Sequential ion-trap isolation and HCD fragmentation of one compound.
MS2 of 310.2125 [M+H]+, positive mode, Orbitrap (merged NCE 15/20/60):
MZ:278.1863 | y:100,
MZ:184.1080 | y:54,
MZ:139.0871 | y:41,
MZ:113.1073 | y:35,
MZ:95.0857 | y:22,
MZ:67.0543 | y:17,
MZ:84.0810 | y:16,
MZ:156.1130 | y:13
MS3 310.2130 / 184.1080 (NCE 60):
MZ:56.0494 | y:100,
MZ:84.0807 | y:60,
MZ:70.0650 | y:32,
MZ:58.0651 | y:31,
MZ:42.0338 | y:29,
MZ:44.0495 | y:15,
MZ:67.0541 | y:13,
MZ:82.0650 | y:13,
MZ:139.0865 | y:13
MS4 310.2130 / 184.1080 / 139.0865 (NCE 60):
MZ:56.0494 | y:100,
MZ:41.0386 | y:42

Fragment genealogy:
C16H28N3O3+, minus C8H14O gives C8H14N3O2+, minus CH3NO gives C7H11N2O+
- Formula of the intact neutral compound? C16H27N3O3
- What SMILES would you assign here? COC1(CNC(=O)N2CCN(C3CC3)C(=O)C2)CCCCC1
